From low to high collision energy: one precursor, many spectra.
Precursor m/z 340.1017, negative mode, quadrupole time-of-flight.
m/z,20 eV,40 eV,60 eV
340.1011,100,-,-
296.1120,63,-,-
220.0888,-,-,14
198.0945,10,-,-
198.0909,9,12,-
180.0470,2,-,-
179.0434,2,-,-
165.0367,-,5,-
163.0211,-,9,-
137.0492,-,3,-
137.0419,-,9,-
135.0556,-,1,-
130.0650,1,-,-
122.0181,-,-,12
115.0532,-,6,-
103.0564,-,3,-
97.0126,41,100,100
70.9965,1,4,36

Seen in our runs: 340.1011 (C19H18NO3S-) tops the low-energy scan, 97.0126 (C5H5S-) tops the high-energy scan.
1. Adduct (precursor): [M-H]-
2. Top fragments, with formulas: 296.1120 C18H18NOS-, 198.0909 C13H12NO-, 122.0181 C7H6S-, 97.0126 C5H5S-
3. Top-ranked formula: C19H19NO3S
4. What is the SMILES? Cc1ccsc1C1CC1C(=O)N1Cc2ccccc2CC1C(=O)O
5. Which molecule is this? 2-[2-(3-methylthiophen-2-yl)cyclopropanecarbonyl]-1,2,3,4-tetrahydroisoquinoline-3-carboxylic acid
